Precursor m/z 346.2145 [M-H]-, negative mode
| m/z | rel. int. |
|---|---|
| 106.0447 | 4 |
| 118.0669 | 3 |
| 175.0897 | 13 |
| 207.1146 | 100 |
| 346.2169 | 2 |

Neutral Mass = 347.2209
Formula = C19H29N3O3
Precursor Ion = C19H28N3O3-
Fragments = 207.1146 C11H15N2O2-; 175.0897 C10H11N2O-; 106.0447 C7H6O-
Smiles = COc1ccccc1CCNC(=O)CNC(=O)NC1CCC(C)CC1
Instrument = Bruker timsTOF Pro 2
Collision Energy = 20 eV
Ccs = 189.9
